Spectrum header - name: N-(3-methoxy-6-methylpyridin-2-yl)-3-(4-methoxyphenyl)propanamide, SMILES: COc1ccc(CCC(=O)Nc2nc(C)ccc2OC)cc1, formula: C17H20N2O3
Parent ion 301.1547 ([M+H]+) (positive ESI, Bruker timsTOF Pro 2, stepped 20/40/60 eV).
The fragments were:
short (up to 5%): m/z 77.0386,91.0545,78.0462
medium (5 to 30%): m/z 95.0607,96.0684,283.1444,92.0497,123.0559
tall (over 30%): m/z 301.1552,139.0870,124.0635,121.0652
Collision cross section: 164.8
